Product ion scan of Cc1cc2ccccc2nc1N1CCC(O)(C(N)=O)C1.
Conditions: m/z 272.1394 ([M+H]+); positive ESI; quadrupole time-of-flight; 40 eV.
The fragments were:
115.0544; 0.08 | 142.0657; 0.43 C10H8N+ | 158.0845; 0.06 C10H10N2+ | 159.0915; 0.05 C10H11N2+ | 160.0763; 0.12 | 171.0922; 1.00 C11H11N2+ | 183.0920; 0.07 C12H11N2+ | 199.1235; 0.18 C13H15N2+ | 209.1076; 0.10 C14H13N2+ | 211.1231; 0.13 C14H15N2+ | 227.1183; 0.57 C14H15N2O+ | 237.1025; 0.08 C15H13N2O+.
CCS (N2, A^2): 157.5
